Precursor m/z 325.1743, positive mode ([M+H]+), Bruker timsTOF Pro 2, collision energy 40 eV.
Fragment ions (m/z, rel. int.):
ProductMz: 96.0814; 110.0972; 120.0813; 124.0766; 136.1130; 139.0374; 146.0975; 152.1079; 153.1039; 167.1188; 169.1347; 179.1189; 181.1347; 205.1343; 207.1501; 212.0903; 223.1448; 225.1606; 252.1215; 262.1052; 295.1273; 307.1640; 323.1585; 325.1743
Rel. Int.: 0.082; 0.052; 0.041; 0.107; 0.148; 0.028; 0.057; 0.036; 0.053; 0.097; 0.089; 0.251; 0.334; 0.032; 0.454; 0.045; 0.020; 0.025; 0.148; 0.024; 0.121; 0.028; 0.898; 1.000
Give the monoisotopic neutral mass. 324.1661
Precursor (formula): C14H24F3N2O3+
For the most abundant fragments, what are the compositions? 295.1273 C12H18F3N2O3+; 252.1215 C11H17F3NO2+; 212.0903 C8H13F3NO2+; 169.1347 C9H17N2O+; 120.0813 C8H10N+; 110.0972 C7H12N+; 96.0814 C6H10N+
Suggest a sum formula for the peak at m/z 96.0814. C6H10N+
Product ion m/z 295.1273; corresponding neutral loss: C2H6
Provide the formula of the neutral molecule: C14H23F3N2O3
Degrees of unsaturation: 3
What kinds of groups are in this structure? lactam, alcohol, tertiary amine, piperidine, trifluoromethyl
Which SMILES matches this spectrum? CN1CCC2(CCN(CC(O)COCC(F)(F)F)CC2)C1=O
